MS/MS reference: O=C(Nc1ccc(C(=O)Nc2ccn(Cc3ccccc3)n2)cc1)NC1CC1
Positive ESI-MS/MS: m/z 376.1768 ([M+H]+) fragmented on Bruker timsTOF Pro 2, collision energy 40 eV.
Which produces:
# strong, 30-100%
91.0545
# medium, 5-30%
120.0448 301.1089 146.0241 203.0819
# weak, 0-5%
275.1302
CCS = 203.1
